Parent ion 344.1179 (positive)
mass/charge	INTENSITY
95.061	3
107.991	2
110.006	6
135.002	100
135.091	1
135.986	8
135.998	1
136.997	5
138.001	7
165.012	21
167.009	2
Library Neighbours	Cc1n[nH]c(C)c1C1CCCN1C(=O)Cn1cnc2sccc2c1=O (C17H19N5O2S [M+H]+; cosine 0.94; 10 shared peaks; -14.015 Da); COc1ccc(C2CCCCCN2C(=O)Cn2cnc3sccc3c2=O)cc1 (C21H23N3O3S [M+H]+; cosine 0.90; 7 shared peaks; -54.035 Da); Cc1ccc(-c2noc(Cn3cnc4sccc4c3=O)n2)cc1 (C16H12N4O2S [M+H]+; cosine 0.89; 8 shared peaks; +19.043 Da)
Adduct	[M+H]+
Neutral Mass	343.1103
Formula	C16H17N5O2S
Precursor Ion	C16H18N5O2S+
Smiles	Cn1cc(C2CCCN2C(=O)Cn2cnc3sccc3c2=O)cn1
Instrument	Bruker timsTOF Pro 2
Collision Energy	60 eV
Ccs	175.3
